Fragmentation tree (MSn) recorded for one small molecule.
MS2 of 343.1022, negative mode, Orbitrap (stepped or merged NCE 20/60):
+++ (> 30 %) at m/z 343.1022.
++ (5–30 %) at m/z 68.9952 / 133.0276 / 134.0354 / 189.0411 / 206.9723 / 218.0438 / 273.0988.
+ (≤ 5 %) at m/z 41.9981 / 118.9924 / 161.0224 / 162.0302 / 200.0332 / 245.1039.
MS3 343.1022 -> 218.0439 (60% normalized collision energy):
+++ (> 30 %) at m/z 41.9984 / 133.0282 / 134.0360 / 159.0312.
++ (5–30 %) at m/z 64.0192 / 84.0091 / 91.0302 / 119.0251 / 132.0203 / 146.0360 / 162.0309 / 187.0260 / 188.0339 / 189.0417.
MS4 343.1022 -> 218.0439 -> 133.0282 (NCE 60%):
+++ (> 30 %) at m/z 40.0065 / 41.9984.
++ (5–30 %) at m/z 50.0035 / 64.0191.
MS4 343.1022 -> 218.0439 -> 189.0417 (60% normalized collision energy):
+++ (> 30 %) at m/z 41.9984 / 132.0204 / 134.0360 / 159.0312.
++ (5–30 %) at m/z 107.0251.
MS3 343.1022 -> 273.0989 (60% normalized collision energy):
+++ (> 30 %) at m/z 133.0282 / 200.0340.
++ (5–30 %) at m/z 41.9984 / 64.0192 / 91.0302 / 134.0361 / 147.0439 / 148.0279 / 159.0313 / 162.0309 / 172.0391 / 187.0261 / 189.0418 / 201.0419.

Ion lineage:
C14H14F3N4O3- -(CHF3)-> C13H13N4O3-
1. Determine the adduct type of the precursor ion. [M-H]-
2. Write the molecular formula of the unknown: C14H15F3N4O3
3. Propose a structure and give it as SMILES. CC1(C)CN(C(=O)c2cnc3[nH]c(=O)[nH]c3c2)CC(C(F)(F)F)O1
